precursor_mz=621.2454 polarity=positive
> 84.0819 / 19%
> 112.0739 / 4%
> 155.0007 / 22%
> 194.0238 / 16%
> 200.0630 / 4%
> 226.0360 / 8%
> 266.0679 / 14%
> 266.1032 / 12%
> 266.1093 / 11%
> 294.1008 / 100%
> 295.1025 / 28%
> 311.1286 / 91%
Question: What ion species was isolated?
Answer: [2M+H]+
Question: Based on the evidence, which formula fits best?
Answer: C14H19ClN4O2
Question: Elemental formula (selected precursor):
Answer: C28H39Cl2N8O4+
Question: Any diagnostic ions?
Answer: 84.0819 = tetrahydropyridinium (piperidine type)
Question: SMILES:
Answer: CC1NC(=O)CCC1Nc1ncc(C(=O)N(C)C)cc1Cl
Question: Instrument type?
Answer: Bruker timsTOF Pro 2
Question: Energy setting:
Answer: 60 eV
Question: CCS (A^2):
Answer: 231.7
